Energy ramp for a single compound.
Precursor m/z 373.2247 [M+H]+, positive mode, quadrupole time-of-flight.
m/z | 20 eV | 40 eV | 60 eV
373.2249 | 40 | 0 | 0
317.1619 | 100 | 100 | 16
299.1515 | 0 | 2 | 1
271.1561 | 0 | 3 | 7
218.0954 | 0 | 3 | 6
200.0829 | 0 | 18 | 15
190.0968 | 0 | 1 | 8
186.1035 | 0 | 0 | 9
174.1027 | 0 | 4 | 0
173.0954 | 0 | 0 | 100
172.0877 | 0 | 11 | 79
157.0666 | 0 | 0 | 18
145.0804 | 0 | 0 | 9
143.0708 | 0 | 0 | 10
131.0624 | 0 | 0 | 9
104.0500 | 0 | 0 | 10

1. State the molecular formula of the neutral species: C20H28N4O3
2. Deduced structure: C(C)(C)(C)n1nc(C)c2c(C(=O)N3CC(O)CC3CO)cc(C3CC3)nc21
